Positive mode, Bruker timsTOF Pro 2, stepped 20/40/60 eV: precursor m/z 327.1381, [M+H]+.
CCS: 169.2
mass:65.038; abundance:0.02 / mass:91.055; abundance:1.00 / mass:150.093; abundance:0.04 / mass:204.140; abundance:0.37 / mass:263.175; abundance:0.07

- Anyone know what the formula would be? C15H22N2O4S
- For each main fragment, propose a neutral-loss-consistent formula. 91.055 C7H7+
- SMILES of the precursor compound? C1COCCC1C(CC(N)=O)NS(=O)(=O)Cc1ccccc1
